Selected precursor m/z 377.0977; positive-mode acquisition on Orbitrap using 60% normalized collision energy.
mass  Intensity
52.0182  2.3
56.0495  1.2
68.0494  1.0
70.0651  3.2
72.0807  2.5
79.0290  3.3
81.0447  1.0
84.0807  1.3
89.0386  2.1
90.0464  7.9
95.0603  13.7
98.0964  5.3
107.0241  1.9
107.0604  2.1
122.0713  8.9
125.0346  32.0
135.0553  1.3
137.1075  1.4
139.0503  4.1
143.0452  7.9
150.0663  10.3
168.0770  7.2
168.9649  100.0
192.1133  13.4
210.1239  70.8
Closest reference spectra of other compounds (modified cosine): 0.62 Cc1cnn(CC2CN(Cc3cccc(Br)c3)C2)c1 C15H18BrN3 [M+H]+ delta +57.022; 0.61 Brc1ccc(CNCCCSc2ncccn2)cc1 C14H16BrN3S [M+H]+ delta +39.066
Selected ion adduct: [M+H]+
Top-ranked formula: C17H21BrN4O
Resolved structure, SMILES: CCCN1CCn2cc(C(=O)NCc3ccc(Br)cc3)nc2C1
Name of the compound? N-[(4-BROMOPHENYL)METHYL]-7-PROPYL-5H,6H,7H,8H-IMIDAZO[1,2-A]PYRAZINE-2-CARBOXAMIDE
